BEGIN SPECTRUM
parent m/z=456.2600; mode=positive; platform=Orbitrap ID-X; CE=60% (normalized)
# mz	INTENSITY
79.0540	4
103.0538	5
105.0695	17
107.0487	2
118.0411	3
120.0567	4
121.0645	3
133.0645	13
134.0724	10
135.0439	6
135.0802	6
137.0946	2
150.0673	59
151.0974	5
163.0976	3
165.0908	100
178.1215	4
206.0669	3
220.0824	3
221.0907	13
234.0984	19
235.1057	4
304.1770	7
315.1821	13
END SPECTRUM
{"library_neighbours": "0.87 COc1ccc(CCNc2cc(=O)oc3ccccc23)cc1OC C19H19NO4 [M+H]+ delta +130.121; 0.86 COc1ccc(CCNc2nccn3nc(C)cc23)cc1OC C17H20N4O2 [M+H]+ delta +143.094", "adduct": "[M]+", "formula": "C24H34N5O4+", "fragments": "315.1821 C17H23N4O2+, 234.0984 C10H12N5O2+, 165.0908 C10H13O2+, 133.0645 C9H9O+, 105.0695 C8H9+", "groups": "imide; methoxy; urea; guanidine; benzene ring", "smiles": "COc1ccc(CC[N+]2=C3N=C4C(C(=O)N(CCC(C)C)C(=O)N4C)N3CCC2)cc1OC"}
